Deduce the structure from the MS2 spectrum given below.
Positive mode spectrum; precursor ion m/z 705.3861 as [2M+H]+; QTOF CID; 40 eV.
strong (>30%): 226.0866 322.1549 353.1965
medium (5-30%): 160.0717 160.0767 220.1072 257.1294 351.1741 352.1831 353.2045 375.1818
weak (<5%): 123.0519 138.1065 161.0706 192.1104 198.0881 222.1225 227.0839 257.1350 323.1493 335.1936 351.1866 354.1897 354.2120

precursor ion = C40H49N8O4+
formula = C20H24N4O2
rdbe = 11
smiles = O=C(C1CC(=O)N(C)C1c1cnn(C)c1C)N1CCCc2ccccc21
